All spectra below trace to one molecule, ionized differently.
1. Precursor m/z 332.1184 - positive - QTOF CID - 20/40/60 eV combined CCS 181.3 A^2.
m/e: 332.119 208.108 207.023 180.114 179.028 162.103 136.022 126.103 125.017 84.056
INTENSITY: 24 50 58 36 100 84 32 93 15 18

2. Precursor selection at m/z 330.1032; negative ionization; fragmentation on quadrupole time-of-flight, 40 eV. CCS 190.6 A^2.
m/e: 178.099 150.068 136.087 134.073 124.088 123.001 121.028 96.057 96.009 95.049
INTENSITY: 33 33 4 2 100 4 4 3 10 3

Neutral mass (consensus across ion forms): 331.1111 from 332.1184 as [M+H]+, 331.1105 from 330.1032 as [M-H]-
{"formula": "C15H17N5O2S", "fragments": "from the [M-H]- precursor, 178.099 C9H12N3O-; 150.068 C7H8N3O-; 136.087 C7H10N3-; 124.088 C6H10N3-; 123.001 C5H3N2S-", "smiles": "CCCc1cc(NC(=O)CCc2nc(-c3ccsc3)no2)n[nH]1"}
